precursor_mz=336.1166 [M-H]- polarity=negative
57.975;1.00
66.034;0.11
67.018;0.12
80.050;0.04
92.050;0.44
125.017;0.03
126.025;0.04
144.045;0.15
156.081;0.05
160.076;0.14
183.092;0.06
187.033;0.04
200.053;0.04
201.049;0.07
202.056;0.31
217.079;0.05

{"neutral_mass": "337.1249", "formula": "C19H19N3OS", "precursor_ion": "C19H18N3OS-", "fragments": "202.056 C11H10N2S-, 160.076 C10H10NO-, 144.045 C9H6NO-, 92.050 C6H6N-, 57.975 CNS-", "groups": "amide, benzene ring", "smiles": "CC1=C(C(=O)Nc2ccccc2)C(c2ccccc2)NC(=S)N1C", "name": "1,6-dimethyl-N,4-diphenyl-2-thioxo-1,2,3,4-tetrahydropyrimidine-5-carboxamide", "instrument": "Orbitrap ID-X", "collision_energy": "60% (normalized)"}
